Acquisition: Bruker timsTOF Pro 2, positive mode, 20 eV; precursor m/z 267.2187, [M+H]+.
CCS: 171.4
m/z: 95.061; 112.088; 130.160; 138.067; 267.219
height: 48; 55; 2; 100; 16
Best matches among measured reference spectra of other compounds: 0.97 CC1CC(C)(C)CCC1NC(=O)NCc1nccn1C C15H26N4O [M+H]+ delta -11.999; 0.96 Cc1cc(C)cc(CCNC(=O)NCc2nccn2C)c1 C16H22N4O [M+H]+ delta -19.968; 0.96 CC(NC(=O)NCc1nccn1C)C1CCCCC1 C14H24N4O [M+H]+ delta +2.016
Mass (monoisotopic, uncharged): 266.2107
Formula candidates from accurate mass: C11H27FN4O2 (-1.4 ppm), C14H26N4O (+2.9 ppm), C7H23FN10 (+8.7 ppm)
What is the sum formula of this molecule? C14H26N4O
Product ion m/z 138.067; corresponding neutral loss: C8H19N
Putative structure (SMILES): CCC(CC)(CC)CNC(=O)NCc1nccn1C
